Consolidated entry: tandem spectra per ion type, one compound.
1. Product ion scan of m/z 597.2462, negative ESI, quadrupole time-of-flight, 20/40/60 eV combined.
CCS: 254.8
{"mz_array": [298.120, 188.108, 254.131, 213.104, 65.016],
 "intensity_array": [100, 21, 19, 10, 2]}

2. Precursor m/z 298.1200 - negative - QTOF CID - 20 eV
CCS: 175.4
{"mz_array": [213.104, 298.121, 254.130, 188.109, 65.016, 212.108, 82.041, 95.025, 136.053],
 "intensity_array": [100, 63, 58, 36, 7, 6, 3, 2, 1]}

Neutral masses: 299.1267 from 597.2462 as [2M-H]-, 299.1273 from 298.1200 as [M-H]-.
Give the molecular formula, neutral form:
C16H17N3O3
Assign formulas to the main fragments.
from the [M-H]- precursor, 254.130 C15H16N3O-, 188.109 C12H14NO-, 65.016 C3HN2-
Elucidated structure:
CC1(c2ccccc2)CC(C(=O)Nc2cc(C(=O)O)[nH]n2)C1
